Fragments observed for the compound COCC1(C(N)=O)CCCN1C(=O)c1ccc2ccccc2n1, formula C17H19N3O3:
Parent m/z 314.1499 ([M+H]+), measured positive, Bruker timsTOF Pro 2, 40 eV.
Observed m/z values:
**FAINT, up to 5%** 146.0607 237.1025 241.1341 254.1058 269.1292
**MODERATE, 5 to 30%** 156.0453 209.1083
**INTENSE, over 30%** 128.0502
